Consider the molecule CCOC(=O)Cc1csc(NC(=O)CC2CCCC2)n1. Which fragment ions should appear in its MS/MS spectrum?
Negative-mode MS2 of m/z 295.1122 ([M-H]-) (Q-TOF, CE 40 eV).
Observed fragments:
above 30% of base peak at m/z 151.0877.
5-30% at m/z 138.9973 [C5H3N2OS-] 185.0387 [C7H9N2O2S-].
below 5% at m/z 113.9782 137.9906 [C5H2N2OS-] 158.0282 [C6H8NO2S-] 249.0693 [C12H13N2O2S-].
Ion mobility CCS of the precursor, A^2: 177.5
